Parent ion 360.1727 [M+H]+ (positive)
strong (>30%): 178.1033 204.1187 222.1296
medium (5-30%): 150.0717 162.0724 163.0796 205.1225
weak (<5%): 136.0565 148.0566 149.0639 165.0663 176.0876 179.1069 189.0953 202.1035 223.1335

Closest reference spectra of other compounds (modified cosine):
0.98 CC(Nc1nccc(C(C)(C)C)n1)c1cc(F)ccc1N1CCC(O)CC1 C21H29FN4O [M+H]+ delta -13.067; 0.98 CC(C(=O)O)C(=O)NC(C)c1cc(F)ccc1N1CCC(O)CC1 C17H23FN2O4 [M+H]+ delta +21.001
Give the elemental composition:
C19H22FN3O3
Annotated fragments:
222.1296 C13H17FNO+, 204.1187 C13H15FN+, 178.1033 C11H13FN+, 162.0724 C10H9FN+, 150.0717 C9H9FN+
Predicted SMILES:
CC(NC(=O)c1ncccc1O)c1cc(F)ccc1N1CCC(O)CC1
Name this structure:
N-{1-[5-fluoro-2-(4-hydroxypiperidin-1-yl)phenyl]ethyl}-3-hydroxypyridine-2-carboxamide
Instrument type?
Bruker timsTOF Pro 2
CE:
40 eV
Collision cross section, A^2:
184.7
